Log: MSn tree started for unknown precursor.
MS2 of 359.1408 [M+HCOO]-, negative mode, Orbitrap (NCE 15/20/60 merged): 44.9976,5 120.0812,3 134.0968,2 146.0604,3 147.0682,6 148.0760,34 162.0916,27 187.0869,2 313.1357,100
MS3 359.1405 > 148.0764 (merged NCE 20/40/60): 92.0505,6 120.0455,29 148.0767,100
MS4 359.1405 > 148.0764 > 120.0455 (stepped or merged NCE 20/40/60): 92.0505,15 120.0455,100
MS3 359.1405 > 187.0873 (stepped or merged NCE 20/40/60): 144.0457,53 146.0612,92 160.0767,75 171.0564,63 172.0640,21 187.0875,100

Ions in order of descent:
C19H20FN2O4- -(C10H10FNO3)-> C9H10NO- -(C2H4)-> C7H6NO-
C19H20FN2O4- -(C8H9FO3)-> C11H11N2O-
What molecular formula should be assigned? C18H19FN2O2
Structural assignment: O=C(COc1ccnc2c1CCCC2)NCc1ccccc1F
